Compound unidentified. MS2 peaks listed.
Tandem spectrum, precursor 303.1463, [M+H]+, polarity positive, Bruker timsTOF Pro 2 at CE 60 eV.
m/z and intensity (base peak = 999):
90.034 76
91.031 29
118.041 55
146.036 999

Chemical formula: C15H18N4O3. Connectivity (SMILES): C1COCCC12C(O)CC2NC(=O)c1cnn2ncccc12. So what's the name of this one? N-[(1R,3R)-3-hydroxy-7-oxaspiro[3.5]nonan-1-yl]pyrazolo[1,5-b]pyridazine-3-carboxamide.
